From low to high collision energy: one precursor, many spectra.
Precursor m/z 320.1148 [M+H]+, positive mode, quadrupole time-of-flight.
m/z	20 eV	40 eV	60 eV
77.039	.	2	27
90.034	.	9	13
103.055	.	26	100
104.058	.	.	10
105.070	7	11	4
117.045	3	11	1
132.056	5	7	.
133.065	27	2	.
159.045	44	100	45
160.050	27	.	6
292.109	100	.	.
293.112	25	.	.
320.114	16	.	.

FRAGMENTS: 159.045 C10H7O2+; 133.065 C9H9O+; 105.070 C8H9+; 103.055 C8H7+; 90.034 C6H4N+; 77.039 C6H5+
FORMULA: C17H13N5O2
SMILES: Cc1cccc2cc(C(=O)Nc3cccc(-c4nnn[nH]4)c3)oc12
